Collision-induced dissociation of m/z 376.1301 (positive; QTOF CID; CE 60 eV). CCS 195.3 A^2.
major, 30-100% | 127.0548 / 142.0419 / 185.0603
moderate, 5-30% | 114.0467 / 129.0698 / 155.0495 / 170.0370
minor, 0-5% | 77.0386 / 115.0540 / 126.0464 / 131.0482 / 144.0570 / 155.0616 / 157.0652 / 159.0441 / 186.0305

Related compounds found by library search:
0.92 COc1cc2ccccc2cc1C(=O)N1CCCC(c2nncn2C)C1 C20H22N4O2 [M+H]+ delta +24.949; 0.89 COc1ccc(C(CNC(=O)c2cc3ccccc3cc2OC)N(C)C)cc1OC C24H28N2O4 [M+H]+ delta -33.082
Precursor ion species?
[M+H]+
Q: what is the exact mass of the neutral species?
375.1219
Which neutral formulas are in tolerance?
C14H23ClN5O3P (+0.3 ppm), C21H17N3O4 (+2.4 ppm), C12H27FN3O3PS2 (+3.4 ppm), C18H21ClF3NO2 (+4.1 ppm), C9H17F4N9OS (+4.1 ppm); 106 CHNOPSFCl formulas within 10 ppm
Formula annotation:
C21H17N3O4
Ring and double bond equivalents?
15
Propose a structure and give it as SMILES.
COC(=O)c1n[nH]c2ccc(NC(=O)c3cc4ccccc4cc3OC)cc12
